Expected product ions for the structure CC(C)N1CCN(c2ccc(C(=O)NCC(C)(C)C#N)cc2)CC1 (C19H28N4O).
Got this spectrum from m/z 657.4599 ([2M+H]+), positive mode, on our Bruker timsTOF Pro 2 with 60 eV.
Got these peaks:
86.096 = 27 C5H12N+, 163.123 = 146 C10H15N2+, 189.103 = 100 C11H13N2O+, 205.171 = 46 C13H21N2+, 244.145 = 82 C14H18N3O+, 287.187 = 409 C16H23N4O+, 329.234 = 999 C19H29N4O+
Collision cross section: 268.2
